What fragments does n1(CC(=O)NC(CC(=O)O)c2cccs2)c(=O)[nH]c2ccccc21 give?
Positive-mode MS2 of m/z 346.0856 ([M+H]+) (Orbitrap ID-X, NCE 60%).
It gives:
│ mass │ Abund │
│ 67.054 │ 2 │
│ 85.010 │ 27 │
│ 95.049 │ 2 │
│ 109.010 │ 2 │
│ 111.026 │ 5 │
│ 112.021 │ 2 │
│ 113.005 │ 100 │
│ 119.060 │ 24 │
│ 147.055 │ 65 │
